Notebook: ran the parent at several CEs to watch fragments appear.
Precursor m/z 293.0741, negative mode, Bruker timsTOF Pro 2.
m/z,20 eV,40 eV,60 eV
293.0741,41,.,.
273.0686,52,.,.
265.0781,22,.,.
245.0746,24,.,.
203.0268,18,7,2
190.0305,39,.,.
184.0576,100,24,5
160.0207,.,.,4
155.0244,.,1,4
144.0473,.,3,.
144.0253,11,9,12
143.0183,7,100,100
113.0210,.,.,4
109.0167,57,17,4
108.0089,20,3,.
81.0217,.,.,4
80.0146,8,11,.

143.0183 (C6H3F2NO-) becomes the base peak at high energy, while 184.0576 (C9H8F2NO-) holds that role at low energy.
1. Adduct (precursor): [M-H]-
2. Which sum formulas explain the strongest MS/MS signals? 273.0686 C14H10FN2O3-, 265.0781 C13H11F2N2O2-, 203.0268 C10H4FN2O2-, 190.0305 C10H5FNO2-, 184.0576 C9H8F2NO-, 143.0183 C6H3F2NO-, 109.0167 C5H3NO2-, 108.0089 C5H2NO2-
3. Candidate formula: C14H12F2N2O3
4. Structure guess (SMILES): CC1CN(C(=O)Cc2ccon2)c2cc(F)c(F)cc2O1
